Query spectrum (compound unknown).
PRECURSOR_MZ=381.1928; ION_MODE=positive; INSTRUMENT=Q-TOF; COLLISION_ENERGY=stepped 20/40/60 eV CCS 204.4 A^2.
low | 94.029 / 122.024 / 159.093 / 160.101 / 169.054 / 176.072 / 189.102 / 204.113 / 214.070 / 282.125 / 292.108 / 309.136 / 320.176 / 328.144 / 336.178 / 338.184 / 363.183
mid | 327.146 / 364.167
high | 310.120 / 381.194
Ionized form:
[M+H]+
Monoisotopic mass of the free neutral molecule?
380.1848
Composition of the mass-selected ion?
C21H25N4O3+
Determine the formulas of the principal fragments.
364.167 C21H22N3O3+, 338.184 C20H24N3O2+, 327.146 C17H19N4O3+, 310.120 C17H16N3O3+, 309.136 C17H17N4O2+, 160.101 C10H12N2+, 122.024 C6H4NO2+
What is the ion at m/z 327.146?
C17H19N4O3+
Which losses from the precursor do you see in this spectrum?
H3N (ammonia) to 364.167, CHNO (isocyanic acid) to 338.184, C4H9N (pyrrolidine) to 310.120
Empirical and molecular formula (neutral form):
C21H24N4O3
Determine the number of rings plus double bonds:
12
What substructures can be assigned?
amide; aniline nitrogen; benzene ring; pyridine; pyrrolidine
Enter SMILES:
NC(=O)c1ccc(N2CCCC2)c(NC(=O)c2ccnc(OC3CCC3)c2)c1
